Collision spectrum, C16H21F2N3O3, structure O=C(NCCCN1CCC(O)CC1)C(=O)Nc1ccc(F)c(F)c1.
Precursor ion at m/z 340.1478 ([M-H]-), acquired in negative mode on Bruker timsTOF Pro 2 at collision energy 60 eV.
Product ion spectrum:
> 88.0188; 20 <C6H2N->
> 108.0250; 11 <C6H3FN->
> 128.0321; 100 <C6H4F2N->
CCS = 180.5
